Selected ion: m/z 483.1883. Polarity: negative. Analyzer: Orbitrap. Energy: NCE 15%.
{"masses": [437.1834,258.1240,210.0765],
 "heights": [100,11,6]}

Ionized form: [M+HCOO]-. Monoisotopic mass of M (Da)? 438.1903. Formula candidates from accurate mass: C23H26N4O5 (-0.5 ppm), C24H27FN4OS (+2.6 ppm), C16H32F2O11 (-2.7 ppm), C15H31Cl2F3N6O (+2.8 ppm), C17H31ClN4O7 (+4.5 ppm); 85 CHNOPSFCl formulas within 5 ppm. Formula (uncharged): C23H26N4O5. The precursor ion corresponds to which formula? C24H27N4O7-. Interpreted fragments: 437.1834 C23H25N4O5-; 258.1240 C14H16N3O2-. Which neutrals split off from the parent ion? CH2O2 (formic acid from the adduct) to 437.1834. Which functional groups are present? amide, methoxy, benzene ring. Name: 3-(4-{[(3,5-DIMETHOXYPHENYL)CARBAMOYL]METHYL}-3-OXO-3,4-DIHYDROQUINOXALIN-2-YL)-N-ETHYLPROPANAMIDE. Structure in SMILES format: CCNC(=O)CCc1nc2ccccc2n(CC(=O)Nc2cc(OC)cc(OC)c2)c1=O.
